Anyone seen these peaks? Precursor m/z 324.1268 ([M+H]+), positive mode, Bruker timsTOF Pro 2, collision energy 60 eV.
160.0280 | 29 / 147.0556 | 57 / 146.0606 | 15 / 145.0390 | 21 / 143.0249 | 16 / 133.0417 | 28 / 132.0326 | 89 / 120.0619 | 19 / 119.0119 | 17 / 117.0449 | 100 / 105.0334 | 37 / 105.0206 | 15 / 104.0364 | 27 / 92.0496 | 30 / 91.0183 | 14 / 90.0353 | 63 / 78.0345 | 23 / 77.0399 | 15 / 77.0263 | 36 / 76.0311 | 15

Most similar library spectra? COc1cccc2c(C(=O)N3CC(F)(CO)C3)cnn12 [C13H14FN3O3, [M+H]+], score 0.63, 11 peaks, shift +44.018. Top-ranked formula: C14H15F2N5O2. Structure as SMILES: COc1ccc(C(=O)N(CC(F)F)C2CC2)cc1-n1cnnn1.
